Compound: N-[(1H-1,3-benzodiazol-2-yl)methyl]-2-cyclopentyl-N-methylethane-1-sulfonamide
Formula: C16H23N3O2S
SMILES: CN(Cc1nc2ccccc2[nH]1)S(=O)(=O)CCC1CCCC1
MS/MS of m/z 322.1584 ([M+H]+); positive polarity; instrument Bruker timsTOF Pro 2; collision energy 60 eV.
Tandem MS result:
[131.0610=100 [C8H7N2+] 104.0500=38 77.0390=19 [C6H5+] 119.0607=6 [C7H7N2+]]
Collision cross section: 182.7
